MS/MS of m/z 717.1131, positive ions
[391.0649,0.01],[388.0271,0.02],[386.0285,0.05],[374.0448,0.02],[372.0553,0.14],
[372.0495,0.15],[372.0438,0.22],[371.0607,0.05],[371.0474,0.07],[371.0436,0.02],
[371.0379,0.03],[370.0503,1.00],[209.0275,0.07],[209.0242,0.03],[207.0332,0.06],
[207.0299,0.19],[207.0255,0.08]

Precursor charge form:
[2M+Na]+
Neutral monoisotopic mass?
347.0608
Which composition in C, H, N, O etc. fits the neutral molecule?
C15H14ClN5OS
Assigned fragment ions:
370.0503 C15H14ClN5NaOS+
What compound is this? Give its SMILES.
c1ccsc1-c1n[nH]c(CNc2cc(NC(C)=O)ccc2Cl)n1
MS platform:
Bruker timsTOF Pro 2
CE:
40 eV
